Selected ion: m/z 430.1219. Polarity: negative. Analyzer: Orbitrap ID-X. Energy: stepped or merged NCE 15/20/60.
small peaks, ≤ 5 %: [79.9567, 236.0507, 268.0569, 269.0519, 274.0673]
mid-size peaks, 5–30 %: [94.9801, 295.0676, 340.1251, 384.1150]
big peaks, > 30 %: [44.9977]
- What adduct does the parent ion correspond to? [M+HCOO]-
- State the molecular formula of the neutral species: C20H17F2N3O3
- How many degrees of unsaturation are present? 13
- Which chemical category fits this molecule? Phenylquinolines
- Proper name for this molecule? Sarafloxacin
- Structure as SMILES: N1(c2cc3c(cc2F)c(=O)c(C(=O)O)cn3-c2ccc(F)cc2)CCNCC1
